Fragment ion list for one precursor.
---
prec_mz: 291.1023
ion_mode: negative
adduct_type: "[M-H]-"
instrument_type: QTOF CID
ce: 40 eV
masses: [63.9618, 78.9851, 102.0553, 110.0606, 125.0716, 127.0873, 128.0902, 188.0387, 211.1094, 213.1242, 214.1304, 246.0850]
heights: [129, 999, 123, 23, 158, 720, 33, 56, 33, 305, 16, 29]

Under [M-H]-, neutral M equals 291.1023 + 1.0073 = 292.1096 Da.
Q: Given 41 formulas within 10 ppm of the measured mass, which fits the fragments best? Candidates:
C11H20N2O5S +1.0 ppm, 98%
C10H18FN4O3P -1.6 ppm, 54%
C9H17FN6O2S -7.5 ppm, 96%
C10H21N4O2PS -9.3 ppm, 84%
C9H19F3N2O3S +9.3 ppm, 78%
In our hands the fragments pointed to C11H20N2O5S: +1.0 ppm, RDBE 3.
Identify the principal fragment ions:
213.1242 C10H17N2O3-, loss of CH2O2S
211.1094 C10H15N2O3-, loss of CH4O2S
188.0387 C7H10NO3S-, loss of C4H9NO2
127.0873 C6H11N2O-, loss of C5H8O4S
125.0716 C6H9N2O-, loss of C5H10O4S
102.0553 C4H8NO2-, loss of C7H11NO3S
78.9851 CH3O2S-, loss of C10H16N2O3
63.9618 O2S-, loss of C11H19N2O3
Hence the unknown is CC(CNC(=O)C1CCCCN1S(C)(=O)=O)C(=O)O, corresponding to C11H20N2O5S.
